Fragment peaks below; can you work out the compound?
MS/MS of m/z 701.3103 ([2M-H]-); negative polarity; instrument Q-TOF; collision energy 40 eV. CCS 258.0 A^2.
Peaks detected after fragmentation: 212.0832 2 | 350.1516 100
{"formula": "C20H21N3O3", "smiles": "Cc1nc(-c2ccccc2)ncc1C(=O)NC1C2CCC(C2)C1C(=O)O", "name": "rac-(1R,2S,3R,4S)-3-(4-methyl-2-phenylpyrimidine-5-amido)bicyclo[2.2.1]heptane-2-carboxylic acid"}
